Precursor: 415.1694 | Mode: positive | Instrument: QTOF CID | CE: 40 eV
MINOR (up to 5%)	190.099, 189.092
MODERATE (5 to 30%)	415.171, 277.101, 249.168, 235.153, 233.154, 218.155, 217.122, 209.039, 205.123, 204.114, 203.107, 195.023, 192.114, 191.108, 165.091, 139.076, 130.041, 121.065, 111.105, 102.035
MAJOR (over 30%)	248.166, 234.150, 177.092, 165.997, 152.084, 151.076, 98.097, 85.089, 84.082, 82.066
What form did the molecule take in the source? [M+H]+. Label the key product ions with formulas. 234.150 C14H20NO2+, 152.084 C9H12O2+, 151.076 C9H11O2+. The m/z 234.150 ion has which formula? C14H20NO2+. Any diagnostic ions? 84.082 = tetrahydropyridinium (piperidine type). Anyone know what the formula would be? C22H26N2O4S. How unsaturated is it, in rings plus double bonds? 11. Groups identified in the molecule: methoxy; nitrile; sulfonamide; benzene ring; piperidine. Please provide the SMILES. COc1cc(CCC2CCN(S(=O)(=O)c3ccc(C#N)cc3)CC2)cc(OC)c1. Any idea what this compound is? 4-({4-[2-(3,5-dimethoxyphenyl)ethyl]piperidin-1-yl}sulfonyl)benzonitrile.
